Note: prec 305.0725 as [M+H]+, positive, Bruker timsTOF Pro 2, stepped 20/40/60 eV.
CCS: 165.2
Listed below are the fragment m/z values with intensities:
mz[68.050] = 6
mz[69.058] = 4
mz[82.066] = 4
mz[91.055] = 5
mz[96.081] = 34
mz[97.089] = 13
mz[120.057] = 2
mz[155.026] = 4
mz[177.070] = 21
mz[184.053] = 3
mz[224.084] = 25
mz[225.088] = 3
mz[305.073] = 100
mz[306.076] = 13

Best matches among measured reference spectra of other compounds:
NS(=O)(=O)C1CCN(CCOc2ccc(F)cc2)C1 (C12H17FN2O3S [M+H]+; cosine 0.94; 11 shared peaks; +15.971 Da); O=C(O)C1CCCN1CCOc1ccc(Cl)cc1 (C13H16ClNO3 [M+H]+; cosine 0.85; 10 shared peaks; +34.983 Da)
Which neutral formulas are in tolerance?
C9H11F2N6O2P (+1.0 ppm), C12H17ClN2O3S (+1.3 ppm), C7H18Cl2N6OS (+4.1 ppm), C10H13F5N2OS (-5.4 ppm); 69 CHNOPSFCl formulas within 10 ppm
Predicted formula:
C12H17ClN2O3S
What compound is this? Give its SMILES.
NS(=O)(=O)C1CCN(CCOc2ccccc2Cl)C1
